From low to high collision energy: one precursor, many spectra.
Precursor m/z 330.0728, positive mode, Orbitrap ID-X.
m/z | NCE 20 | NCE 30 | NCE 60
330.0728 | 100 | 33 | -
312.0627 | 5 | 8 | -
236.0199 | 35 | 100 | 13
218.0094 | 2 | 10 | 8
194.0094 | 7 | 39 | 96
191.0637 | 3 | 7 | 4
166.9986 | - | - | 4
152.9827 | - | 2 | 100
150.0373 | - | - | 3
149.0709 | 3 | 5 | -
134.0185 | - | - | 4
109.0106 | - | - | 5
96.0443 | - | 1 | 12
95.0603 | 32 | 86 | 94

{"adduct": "[M+H]+", "fragments": "236.0199 C11H10NOS2+, 218.0094 C11H8NS2+, 194.0094 C9H8NS2+, 95.0603 C5H7N2+", "formula": "C16H15N3OS2", "smiles": "Cc1nc(-c2cccs2)c(CCC(=O)Nc2ccccn2)s1"}
